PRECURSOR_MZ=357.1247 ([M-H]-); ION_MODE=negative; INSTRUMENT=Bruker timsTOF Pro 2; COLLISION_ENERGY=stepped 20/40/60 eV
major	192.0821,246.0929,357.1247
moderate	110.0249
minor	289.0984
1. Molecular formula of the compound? C22H18N2O3
2. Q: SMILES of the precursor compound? O=C(CCNC(=O)c1ccco1)Nc1cccc(C#Cc2ccccc2)c1
